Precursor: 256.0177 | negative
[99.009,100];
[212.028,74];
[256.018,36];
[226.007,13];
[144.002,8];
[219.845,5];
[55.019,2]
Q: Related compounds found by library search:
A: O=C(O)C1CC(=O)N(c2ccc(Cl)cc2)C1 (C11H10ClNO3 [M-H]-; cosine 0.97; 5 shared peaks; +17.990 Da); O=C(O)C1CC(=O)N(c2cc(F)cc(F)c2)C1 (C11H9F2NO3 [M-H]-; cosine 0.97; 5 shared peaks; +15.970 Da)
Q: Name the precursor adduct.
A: [M-H]-
Q: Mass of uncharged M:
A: 257.0255
Q: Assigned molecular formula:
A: C11H9ClFNO3
Q: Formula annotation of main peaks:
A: 226.007 C10H6ClFNO2-; 212.028 C10H8ClFNO-; 144.002 C6H4ClFN-; 99.009 C4H3O3-
Q: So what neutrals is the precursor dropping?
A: CH2O (formaldehyde) to 226.007; CO2 (carbon dioxide) to 212.028
Q: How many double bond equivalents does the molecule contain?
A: 7
Q: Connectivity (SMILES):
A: O=C(O)C1CC(=O)N(c2ccc(Cl)c(F)c2)C1
Q: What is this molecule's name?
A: 1-(4-chloro-3-fluorophenyl)-5-oxopyrrolidine-3-carboxylic acid
Q: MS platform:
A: Orbitrap ID-X
Q: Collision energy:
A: NCE 20
